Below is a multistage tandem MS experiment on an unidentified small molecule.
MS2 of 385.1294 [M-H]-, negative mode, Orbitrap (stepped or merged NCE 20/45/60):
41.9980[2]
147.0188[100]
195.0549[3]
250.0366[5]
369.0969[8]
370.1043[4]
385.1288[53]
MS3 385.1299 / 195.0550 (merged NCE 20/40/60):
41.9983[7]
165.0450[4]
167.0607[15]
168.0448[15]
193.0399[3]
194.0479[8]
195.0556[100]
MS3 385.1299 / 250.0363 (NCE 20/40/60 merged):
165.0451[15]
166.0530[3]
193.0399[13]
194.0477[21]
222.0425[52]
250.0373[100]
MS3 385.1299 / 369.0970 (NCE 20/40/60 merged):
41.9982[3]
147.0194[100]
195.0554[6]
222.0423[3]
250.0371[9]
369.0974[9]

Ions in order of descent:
C22H17N4O3-, minus C10H10N2O2 gives C12H7N2O-
C22H17N4O3-, minus CH4 gives C21H13N4O3-
Best-fit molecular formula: C22H18N4O3. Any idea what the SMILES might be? CN(C)c1ccc(NC(=O)c2cccc(N3C(=O)c4cccnc4C3=O)c2)cc1.
